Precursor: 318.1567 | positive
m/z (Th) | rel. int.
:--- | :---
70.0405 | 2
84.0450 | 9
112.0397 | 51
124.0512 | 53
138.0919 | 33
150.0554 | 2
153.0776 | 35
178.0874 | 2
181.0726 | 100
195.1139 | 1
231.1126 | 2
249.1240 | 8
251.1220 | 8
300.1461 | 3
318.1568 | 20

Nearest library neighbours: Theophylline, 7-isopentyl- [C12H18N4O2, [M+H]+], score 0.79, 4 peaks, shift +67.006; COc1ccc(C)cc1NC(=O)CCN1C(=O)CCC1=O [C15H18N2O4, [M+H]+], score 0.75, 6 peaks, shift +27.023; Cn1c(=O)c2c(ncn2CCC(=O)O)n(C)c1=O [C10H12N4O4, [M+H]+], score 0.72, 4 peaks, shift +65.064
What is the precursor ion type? [M+H]+
Neutral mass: 317.1488
Which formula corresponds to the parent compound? C15H19N5O3
Resolved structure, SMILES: CCOc1ccc(NC(=O)CNC(=O)CCn2cncn2)cc1
What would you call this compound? N-{[(4-ethoxyphenyl)carbamoyl]methyl}-3-(1H-1,2,4-triazol-1-yl)propanamide
MS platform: Bruker timsTOF Pro 2
CE: 20 eV
CCS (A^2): 172.2
